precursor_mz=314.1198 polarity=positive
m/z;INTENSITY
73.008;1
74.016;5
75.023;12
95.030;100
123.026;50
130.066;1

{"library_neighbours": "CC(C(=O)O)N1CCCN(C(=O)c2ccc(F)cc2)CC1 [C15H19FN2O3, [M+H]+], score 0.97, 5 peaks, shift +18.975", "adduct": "[M+H]+", "candidate_formulas": "C18H16FNO3 (+3.5 ppm), C9H21FN5O2PS (-4.0 ppm), C15H20FNO3S (-7.2 ppm), C8H20FN7OS2 (-9.4 ppm); 42 CHNOPSFCl formulas within 10 ppm", "formula": "C18H16FNO3", "groups": "ester; amide; methoxy; benzene ring; aryl fluoride", "smiles": "c1(F)ccc(C(=O)N2CCC(C(=O)OC)c3ccccc32)cc1", "name": "methyl 1-(4-fluorobenzoyl)-1,2,3,4-tetrahydroquinoline-4-carboxylate", "instrument": "Bruker timsTOF Pro 2", "collision_energy": "60 eV", "ccs": "165.5"}
